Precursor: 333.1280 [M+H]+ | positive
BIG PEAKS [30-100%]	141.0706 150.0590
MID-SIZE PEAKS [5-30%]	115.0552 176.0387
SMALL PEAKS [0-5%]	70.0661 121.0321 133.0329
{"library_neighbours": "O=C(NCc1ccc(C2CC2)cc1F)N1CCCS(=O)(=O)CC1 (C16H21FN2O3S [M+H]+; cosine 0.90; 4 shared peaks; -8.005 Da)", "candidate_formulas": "C11H22F2N2O5S (-3.1 ppm), C11H19F3N2O6 (+3.6 ppm), C17H20N2O3S (+3.8 ppm), C16H22ClFO4 (+5.0 ppm), C10H14F6N6 (+7.0 ppm); 72 CHNOPSFCl formulas within 10 ppm", "formula": "C17H20N2O3S", "fragments": "176.0387 C6H10NO3S+, 150.0590 C5H12NO2S+, 141.0706 C11H9+, 121.0321 C4H9O2S+, 70.0661 C4H8N+", "diagnostic_ions": "70.0661 = pyrrolinium (proline/pyrrolidine immonium)", "smiles": "CS(=O)(=O)C1CCN(C(=O)NCc2ccc3ccccc3c2)C1", "instrument": "Bruker timsTOF Pro 2", "collision_energy": "40 eV", "ccs": "178.2"}
